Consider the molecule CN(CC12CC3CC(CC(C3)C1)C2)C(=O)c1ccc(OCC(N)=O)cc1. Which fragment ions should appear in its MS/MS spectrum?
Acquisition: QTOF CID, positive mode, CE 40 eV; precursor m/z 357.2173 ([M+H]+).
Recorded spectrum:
79.0536 7 C6H7+
81.0698 15 C6H9+
91.0546 3 C7H7+
93.0700 25 C7H9+
107.0857 12 C8H11+
120.0445 3 C7H6NO+
121.0287 19 C7H5O2+
121.1012 9 C9H13+
149.1330 100 C11H17+
178.0507 47 C9H8NO3+
209.0931 5 C10H13N2O3+
357.2178 34 C21H29N2O3+
Ion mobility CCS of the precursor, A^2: 195.2
